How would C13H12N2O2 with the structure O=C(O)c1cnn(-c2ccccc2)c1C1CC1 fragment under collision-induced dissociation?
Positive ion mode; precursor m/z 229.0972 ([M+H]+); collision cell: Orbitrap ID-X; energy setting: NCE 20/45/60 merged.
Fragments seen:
77.038 <8> [C6H5+] 91.054 <5> 95.049 <13> 143.073 <8>
144.081 <7> 169.076 <5> [C11H9N2+] 185.107 <6> [C12H13N2+] 229.097 <100> [C13H13N2O2+]
